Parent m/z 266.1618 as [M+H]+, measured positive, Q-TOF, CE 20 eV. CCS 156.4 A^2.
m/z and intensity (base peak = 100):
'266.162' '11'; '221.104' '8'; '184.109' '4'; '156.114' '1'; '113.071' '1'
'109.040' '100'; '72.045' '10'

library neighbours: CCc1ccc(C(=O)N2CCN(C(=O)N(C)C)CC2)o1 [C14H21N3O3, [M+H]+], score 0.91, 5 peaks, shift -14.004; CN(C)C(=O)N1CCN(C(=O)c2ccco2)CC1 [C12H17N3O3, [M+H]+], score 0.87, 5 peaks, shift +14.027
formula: C12H19N5O2
fragments: 221.104 C10H13N4O2+, 184.109 C8H14N3O2+, 109.040 C5H5N2O+, 72.045 C3H6NO+
rdbe: 6
smiles: CN(C)C(=O)N1CCN(C(=O)c2cnn(C)c2)CC1
name: N,N-dimethyl-4-(1-methyl-1H-pyrazole-4-carbonyl)piperazine-1-carboxamide
